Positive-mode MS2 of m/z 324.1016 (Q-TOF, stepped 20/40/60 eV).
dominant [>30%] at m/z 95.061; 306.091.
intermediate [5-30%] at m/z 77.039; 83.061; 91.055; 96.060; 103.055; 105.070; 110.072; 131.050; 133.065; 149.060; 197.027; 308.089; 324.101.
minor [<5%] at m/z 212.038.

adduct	[M+H]+
formula	C14H17N3O4S
fragments	306.091 C14H16N3O3S+, 95.061 C5H7N2+, 83.061 C4H7N2+
diagnostic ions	91.055 = benzyl/tropylium; 77.039 = phenyl
smiles	CCc1ccc(S(=O)(=O)NCc2cnn(C)c2)cc1C(=O)O
name	2-ethyl-5-{[(1-methyl-1H-pyrazol-4-yl)methyl]sulfamoyl}benzoic acid
